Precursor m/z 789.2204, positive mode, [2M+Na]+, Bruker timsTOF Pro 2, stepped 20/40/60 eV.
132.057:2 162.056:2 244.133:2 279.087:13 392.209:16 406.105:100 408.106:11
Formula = C16H21N3O6S
Precursor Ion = C32H42N6NaO12S2+
Smiles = O=S(=O)(N1CCOCC1)N1CCN(C(=O)c2ccc3c(c2)OCO3)CC1
Name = 4-{[4-(1,3-dioxaindane-5-carbonyl)piperazin-1-yl]sulfonyl}morpholine
